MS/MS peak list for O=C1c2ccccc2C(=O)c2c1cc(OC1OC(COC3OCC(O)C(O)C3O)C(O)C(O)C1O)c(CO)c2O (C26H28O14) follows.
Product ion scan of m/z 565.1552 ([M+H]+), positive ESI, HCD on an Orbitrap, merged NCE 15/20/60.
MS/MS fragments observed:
69.0333: 2 C4H5O+
97.0283: 2 C5H5O2+
197.0599: 3 C13H9O2+
225.0550: 9 C14H9O3+
235.0393: 4 C15H7O3+
253.0497: 100 C15H9O4+
271.0605: 4 C15H11O5+
349.0709: 8 C20H13O6+
385.0923: 3 C20H17O8+
